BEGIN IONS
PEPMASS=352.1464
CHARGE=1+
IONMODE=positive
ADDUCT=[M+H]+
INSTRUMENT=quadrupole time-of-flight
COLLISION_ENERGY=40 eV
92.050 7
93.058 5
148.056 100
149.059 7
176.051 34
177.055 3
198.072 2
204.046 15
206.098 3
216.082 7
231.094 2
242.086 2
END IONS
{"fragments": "204.046 C11H7FNO2+, 176.051 C10H7FNO+, 148.056 C9H7FN+, 93.058 C6H7N+", "formula": "C20H18FN3O2", "smiles": "C1CC1N(Cc1ccccn1)C(=O)c1cc(O)nc2c(F)cc(C)cc12"}
